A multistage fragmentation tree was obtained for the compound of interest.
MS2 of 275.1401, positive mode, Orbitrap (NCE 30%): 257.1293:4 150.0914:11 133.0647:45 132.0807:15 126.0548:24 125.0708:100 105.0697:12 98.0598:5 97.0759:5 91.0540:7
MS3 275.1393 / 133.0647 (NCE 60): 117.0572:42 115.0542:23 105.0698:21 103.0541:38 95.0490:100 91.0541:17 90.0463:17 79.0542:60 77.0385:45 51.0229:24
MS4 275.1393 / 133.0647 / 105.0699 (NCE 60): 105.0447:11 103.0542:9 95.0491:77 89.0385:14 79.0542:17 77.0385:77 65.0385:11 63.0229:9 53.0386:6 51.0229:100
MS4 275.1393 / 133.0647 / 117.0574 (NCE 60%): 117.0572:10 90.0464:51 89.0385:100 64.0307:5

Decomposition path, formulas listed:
C15H19N2O3+, minus C6H10N2O2 gives C9H9O+, minus CO gives C8H9+
Adduct: [M+H]+
Formula: C15H18N2O3
Smiles: O=C(CC1CCNC1=O)NC1(c2ccccc2)COC1
